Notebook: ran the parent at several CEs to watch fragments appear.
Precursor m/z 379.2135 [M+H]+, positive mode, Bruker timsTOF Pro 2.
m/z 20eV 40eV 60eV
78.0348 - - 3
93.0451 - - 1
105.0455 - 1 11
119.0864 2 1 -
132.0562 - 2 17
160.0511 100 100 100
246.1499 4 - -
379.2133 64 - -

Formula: C22H26N4O2
Name: 5-methyl-N-[2-(4-methylphenyl)ethyl]-N-[(oxolan-2-yl)methyl]pyrazolo[1,5-a]pyrimidine-3-carboxamide
Smiles: Cc1ccc(CCN(CC2CCCO2)C(=O)c2cnn3ccc(C)nc23)cc1
